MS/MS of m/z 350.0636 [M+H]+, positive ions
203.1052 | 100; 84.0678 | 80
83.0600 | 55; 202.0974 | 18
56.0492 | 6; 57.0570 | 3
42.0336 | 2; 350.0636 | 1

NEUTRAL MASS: 349.0555
FORMULA: C15H15N3O3S2
SMILES: Cc1c(NS(=O)(=O)c2cccs2)c(=O)n(-c2ccccc2)n1C
INSTRUMENT: Orbitrap ID-X
COLLISION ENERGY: 30% (normalized)
